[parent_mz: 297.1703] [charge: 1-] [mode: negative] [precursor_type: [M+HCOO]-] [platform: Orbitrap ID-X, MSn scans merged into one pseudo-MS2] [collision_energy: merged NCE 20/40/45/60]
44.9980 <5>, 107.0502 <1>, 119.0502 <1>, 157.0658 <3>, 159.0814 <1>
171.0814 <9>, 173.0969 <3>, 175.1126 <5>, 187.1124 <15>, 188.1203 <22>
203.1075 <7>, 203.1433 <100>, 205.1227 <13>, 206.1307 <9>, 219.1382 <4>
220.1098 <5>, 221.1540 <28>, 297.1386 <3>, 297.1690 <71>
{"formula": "C15H24O3", "class": "Carbonyl compounds", "name": "2alpha,11-dihydroxy-6-oxodrim-7-ene", "smiles": "CC1=CC(=O)C2C(C)(C)CC(O)CC2(C)C1CO", "main_genus": "Aspergillus"}
